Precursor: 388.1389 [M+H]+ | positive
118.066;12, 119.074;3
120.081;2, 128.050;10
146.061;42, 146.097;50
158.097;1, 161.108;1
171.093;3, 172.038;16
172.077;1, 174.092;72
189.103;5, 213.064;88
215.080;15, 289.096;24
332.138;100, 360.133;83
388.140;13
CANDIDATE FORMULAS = C19H16F3N5O (+2.4 ppm), C18H27Cl2N3S (+3.5 ppm), C16H25N3O4S2 (+7.7 ppm), C19H22ClN5S (+8.2 ppm); 114 CHNOPSFCl formulas within 10 ppm
FORMULA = C19H16F3N5O
NAME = 1-(2,3-dihydro-1H-indol-1-yl)-2-{5-[3-(trifluoromethyl)phenyl]-2H-1,2,3,4-tetrazol-2-yl}propan-1-one
SMILES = CC(C(=O)N1CCc2ccccc21)n1nnc(-c2cccc(C(F)(F)F)c2)n1
INSTRUMENT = Bruker timsTOF Pro 2
COLLISION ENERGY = 20 eV
CCS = 194.5
